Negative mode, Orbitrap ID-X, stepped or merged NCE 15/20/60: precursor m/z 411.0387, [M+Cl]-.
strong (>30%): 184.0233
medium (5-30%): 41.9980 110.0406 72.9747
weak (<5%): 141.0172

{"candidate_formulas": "C18H14F2N2O3S (-0.1 ppm), C16H16F3O5P (+1.5 ppm), C16H9ClN10 (-1.9 ppm), C12H15F2N6O2PS (+2.7 ppm), C14H23Cl2FO4S (+3.9 ppm); 89 CHNOPSFCl formulas within 5 ppm", "formula": "C18H14F2N2O3S", "smiles": "c1(N2C(=O)CC(SCC(=O)Nc3cccc(F)c3)C2=O)ccc(F)cc1"}
